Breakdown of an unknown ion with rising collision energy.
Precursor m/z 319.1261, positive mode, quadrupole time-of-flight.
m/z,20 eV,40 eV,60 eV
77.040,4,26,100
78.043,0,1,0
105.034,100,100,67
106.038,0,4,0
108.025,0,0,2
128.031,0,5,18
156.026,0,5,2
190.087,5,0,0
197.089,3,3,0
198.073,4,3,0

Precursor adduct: [M+H]+
Top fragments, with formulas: 128.031 C6H4F2N+
Which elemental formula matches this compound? C17H16F2N2O2
2D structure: O=C(CCCNC(=O)c1ccccc1)Nc1c(F)cccc1F
